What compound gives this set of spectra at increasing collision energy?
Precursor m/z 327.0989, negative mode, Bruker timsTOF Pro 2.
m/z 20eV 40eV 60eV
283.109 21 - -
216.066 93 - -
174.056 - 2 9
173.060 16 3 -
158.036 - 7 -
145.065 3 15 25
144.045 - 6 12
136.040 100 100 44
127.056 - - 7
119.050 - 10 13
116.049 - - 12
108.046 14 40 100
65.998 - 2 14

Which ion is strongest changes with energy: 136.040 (C7H6NO2-) at the low end, 108.046 (C6H6NO-) at the high end.
ADDUCT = [M-H]-
FRAGMENTS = 283.109 C16H15N2O3-; 145.065 C10H9O-; 144.045 C9H6NO-; 136.040 C7H6NO2-; 119.050 C8H7O-; 108.046 C6H6NO-; 65.998 C3NO-
FORMULA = C17H16N2O5
SMILES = O=C(NC(C(=O)O)c1ccc2c(c1)CCO2)c1cc(C2CC2)no1
